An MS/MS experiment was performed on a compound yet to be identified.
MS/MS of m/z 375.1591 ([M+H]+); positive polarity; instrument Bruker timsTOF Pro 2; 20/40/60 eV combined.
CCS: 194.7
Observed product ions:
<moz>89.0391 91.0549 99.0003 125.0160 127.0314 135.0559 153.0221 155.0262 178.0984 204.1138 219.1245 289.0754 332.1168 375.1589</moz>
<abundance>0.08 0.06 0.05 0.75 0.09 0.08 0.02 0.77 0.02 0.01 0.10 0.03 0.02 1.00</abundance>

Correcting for [M+H]+, the parent compound comes out at 375.1591 - 1.0073 = 374.1518 Da.
Formula: C19H23ClN4O2, +2.3 ppm, RDBE 10 (one of 102 candidates at 10 ppm).
Breaking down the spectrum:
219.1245 C11H15N4O+, loss of C8H9ClO
155.0262 C8H8ClO+, loss of C11H16N4O
135.0559 C7H7N2O+, loss of C12H17ClN2O
127.0314 C7H8Cl+, loss of C12H16N4O2
125.0160 C7H6Cl+, loss of C12H18N4O2; chlorobenzyl
Pretty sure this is COc1ccc(Cl)cc1CN1CCN(C(=O)c2n[nH]c3c2CCC3)CC1 - formula checks out as C19H23ClN4O2.
